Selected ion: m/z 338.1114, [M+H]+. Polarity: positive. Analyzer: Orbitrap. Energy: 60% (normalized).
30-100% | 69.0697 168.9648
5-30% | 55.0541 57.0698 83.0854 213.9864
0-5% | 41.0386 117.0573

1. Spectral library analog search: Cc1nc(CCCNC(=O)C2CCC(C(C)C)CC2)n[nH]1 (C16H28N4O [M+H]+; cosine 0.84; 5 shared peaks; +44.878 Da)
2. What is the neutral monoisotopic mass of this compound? 337.1041
3. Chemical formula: C17H24BrNO
4. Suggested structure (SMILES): CC1CC(NC(=O)Cc2ccc(Br)cc2)CC(C)(C)C1
5. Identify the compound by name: 2-(4-bromophenyl)-N-(3,3,5-trimethylcyclohexyl)acetamide
